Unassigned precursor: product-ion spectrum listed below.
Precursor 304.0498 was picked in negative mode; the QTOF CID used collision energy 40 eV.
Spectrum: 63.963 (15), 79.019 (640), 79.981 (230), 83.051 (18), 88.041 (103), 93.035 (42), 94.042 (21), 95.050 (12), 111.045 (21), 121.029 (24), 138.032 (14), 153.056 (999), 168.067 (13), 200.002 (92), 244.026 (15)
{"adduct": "[M-H]-", "neutral_mass": "305.0569", "formula": "C11H15NO7S", "rdbe": "5", "groups": "carboxylic acid, ester, methoxy, sulfonamide, furan", "smiles": "COC(=O)c1c(C)oc(C)c1S(=O)(=O)NC(C)C(=O)O"}
